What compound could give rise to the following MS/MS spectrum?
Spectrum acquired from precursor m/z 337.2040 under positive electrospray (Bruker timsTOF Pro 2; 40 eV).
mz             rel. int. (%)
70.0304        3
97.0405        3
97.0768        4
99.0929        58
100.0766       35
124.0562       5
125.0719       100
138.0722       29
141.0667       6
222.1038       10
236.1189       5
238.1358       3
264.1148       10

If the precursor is [M+H]+, then M = 337.2040 - 1.0073 = 336.1967 Da.
The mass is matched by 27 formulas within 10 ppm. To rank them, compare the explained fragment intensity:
C17H25FN4O2 +1.7 ppm, 100%
C10H22F2N10O +6.3 ppm, 98%
C12H28N6O3S +7.0 ppm, 95%
C15H33N2O2PS -9.9 ppm, 90%
C14H26F2N4O3 -1.7 ppm, 89%
Formula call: C17H25FN4O2 | +1.7 ppm | RDBE 7
My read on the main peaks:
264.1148 C13H15FN3O2+, loss of C4H11N
222.1038 C11H13FN3O+, loss of C6H13NO
124.0562 C7H7FN+, loss of C10H19N3O2
100.0766 C5H10NO+, loss of C12H16FN3O
99.0929 C5H11N2+, loss of C12H15FN2O2
Structure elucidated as CC(C)N(C)C(=O)N1CCN(CC(=O)Nc2ccc(F)cc2)CC1; its formula is C17H25FN4O2.
